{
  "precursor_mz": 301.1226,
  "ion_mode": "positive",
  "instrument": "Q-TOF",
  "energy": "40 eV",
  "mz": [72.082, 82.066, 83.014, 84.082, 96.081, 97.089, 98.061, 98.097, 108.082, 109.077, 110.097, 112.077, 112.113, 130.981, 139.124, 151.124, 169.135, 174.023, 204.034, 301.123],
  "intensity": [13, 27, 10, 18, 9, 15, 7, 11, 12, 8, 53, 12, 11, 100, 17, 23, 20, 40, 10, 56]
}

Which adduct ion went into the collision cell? [M+H]+. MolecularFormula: C13H20N2O4S. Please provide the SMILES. CCN1CCC2OCCN(S(=O)(=O)c3ccco3)C2C1.
